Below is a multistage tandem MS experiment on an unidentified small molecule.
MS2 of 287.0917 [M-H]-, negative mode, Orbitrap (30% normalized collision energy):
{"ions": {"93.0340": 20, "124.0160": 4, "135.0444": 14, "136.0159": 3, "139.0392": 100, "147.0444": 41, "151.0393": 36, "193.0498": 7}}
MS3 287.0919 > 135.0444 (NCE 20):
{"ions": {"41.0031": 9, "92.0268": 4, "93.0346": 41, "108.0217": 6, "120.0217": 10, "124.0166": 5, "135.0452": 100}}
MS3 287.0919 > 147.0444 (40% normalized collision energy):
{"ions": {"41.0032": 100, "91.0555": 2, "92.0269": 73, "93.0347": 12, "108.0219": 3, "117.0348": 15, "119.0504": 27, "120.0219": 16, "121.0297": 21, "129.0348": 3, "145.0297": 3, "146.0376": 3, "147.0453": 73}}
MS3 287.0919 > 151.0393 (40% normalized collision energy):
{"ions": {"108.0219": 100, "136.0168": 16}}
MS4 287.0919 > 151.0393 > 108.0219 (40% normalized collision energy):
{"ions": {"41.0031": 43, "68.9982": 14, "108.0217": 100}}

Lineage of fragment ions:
C16H15O5- -(C8H8O3)-> C8H7O2-
C16H15O5- -(C7H8O3)-> C9H7O2-
C16H15O5- -(C8H8O2)-> C8H7O3- -(C2H3O)-> C6H4O2-
Formula	C16H16O5
Np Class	Shikimates and Phenylpropanoids; Flavonoids; Chalcones
Smiles	Oc1cc(O)c(CCC(=O)c2ccc(O)cc2)c(OC)c1
Name	Loureirin D
Reported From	Dracaena cochinchinensis
